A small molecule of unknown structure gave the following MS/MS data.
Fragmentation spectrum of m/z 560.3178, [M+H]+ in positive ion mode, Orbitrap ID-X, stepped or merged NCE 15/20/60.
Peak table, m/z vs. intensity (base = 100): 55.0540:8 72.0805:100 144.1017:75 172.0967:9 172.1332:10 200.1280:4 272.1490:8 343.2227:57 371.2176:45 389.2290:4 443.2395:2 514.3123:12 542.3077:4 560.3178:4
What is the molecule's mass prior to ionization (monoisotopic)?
559.3105
Assign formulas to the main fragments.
343.2227 C17H31N2O5+; 144.1017 C7H14NO2+; 72.0805 C4H10N+
Neutral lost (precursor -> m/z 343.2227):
C9H15NO5
Which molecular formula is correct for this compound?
C26H45N3O10
Unsaturation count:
6
Into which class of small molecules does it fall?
Depsipeptides
2D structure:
CC(O)C(=O)NC(C(=O)OC(C(=O)NC(C(=O)OC(C)C(=O)NC(C(=O)O)C(C)C)C(C)C)C(C)C)C(C)C
